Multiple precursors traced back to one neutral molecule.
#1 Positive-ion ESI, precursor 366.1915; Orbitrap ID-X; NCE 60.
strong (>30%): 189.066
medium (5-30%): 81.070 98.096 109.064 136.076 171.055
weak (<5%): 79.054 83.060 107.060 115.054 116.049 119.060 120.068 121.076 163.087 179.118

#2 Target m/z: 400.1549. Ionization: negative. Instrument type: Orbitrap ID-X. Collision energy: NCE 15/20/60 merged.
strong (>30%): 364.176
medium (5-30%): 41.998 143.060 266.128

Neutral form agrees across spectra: 365.1842 from 366.1915 as [M+H]+; 365.1855 from 400.1549 as [M+Cl]-.
1. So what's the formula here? C20H23N5O2
2. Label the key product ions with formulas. from the [M+H]+ precursor, 189.066 C10H9N2O2+, 171.055 C10H7N2O+, 136.076 C8H10NO+, 98.096 C6H12N+, 81.070 C6H9+
3. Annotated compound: N-[1-(3-ETHYL-1,2,4-OXADIAZOL-5-YL)CYCLOHEXYL]-3-PHENYL-1H-PYRAZOLE-5-CARBOXAMIDE
4. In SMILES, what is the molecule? CCc1noc(C2(NC(=O)c3cc(-c4ccccc4)n[nH]3)CCCCC2)n1
